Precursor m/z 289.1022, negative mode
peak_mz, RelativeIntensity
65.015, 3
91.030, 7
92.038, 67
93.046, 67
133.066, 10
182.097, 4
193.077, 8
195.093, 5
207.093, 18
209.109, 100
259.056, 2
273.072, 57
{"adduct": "[M-H]-", "candidate_formulas": "C15H15F5 (+0.3 ppm), C15H18N2O2S (+2.0 ppm), C7H17ClF2N6O2 (+8.7 ppm); 37 CHNOPSFCl formulas within 10 ppm", "formula": "C15H18N2O2S", "fragments": "273.072 C14H13N2O2S-, 93.046 C5H5N2-, 92.038 C5H4N2-, 91.030 C5H3N2-", "name": "4-tert-butyl-N-(pyridin-4-yl)benzene-1-sulfonamide", "smiles": "CC(C)(C)c1ccc(S(=O)(=O)Nc2ccncc2)cc1", "instrument": "Bruker timsTOF Pro 2", "collision_energy": "60 eV", "ccs": "173.0"}
